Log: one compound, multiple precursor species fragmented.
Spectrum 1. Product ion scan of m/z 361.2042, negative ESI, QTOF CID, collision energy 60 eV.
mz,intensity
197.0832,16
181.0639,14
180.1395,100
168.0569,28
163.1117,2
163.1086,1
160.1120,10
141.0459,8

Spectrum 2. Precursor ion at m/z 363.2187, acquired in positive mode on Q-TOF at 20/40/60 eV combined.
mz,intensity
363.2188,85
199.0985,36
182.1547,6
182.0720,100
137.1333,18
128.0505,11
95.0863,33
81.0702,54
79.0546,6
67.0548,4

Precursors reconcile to 362.2115 from 361.2042 as [M-H]-, 362.2114 from 363.2187 as [M+H]+.
1. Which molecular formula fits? C22H26N4O
2. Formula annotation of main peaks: from the [M-H]- precursor, 197.0832 C11H9N4-; 180.1395 C11H18NO-; 168.0569 C10H6N3-; 160.1120 C11H14N-; 141.0459 C9H5N2-
3. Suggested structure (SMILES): c1(-c2c[nH]c(CNC(=O)C3CCC4CCCCC4C3)n2)cccc(C#N)c1
